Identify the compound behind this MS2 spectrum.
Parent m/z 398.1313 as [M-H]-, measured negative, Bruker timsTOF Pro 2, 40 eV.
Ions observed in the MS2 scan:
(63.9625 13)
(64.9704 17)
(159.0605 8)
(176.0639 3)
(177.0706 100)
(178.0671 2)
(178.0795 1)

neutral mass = 399.1383
precursor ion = C18H25ClN3O3S-
fragments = 177.0706 C6H13N2O2S-, 159.0605 C6H11N2OS-, 64.9704 HO2S-, 63.9625 O2S-
formula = C18H26ClN3O3S
rdbe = 7
groups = amide; tertiary amine; sulfonamide; benzene ring; piperidine; aryl chloride
smiles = CN1CCC(NS(=O)(=O)C2CCCN(C(=O)c3cccc(Cl)c3)C2)CC1
